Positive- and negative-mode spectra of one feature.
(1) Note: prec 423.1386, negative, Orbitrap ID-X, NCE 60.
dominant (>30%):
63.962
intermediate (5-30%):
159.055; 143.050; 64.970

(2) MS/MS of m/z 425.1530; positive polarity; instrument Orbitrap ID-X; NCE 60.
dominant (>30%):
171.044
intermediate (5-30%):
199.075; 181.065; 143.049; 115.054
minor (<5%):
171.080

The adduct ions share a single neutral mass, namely 424.1459 from 423.1386 as [M-H]-, 424.1457 from 425.1530 as [M+H]+.
- Best-fit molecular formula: C23H24N2O4S
- What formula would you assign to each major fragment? from the [M+H]+ precursor, 199.075 C13H11O2+; 181.065 C13H9O+; 171.044 C11H7O2+; 143.049 C10H7O+; 115.054 C9H7+
- Give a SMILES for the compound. CCOc1ccc2ccccc2c1C(=O)Nc1ccc(N2CCCCS2(=O)=O)cc1
